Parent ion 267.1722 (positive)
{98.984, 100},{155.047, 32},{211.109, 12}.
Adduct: [M+H]+
Formula: C12H27O4P
Fragments: 211.109 C8H20O4P+, 155.047 C4H12O4P+
Class: Organic phosphoric acids and derivatives
Smiles: CCCCOP(=O)(OCCCC)OCCCC
Name: Tributyl phosphate
Instrument: Orbitrap ID-X
Collision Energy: NCE 15
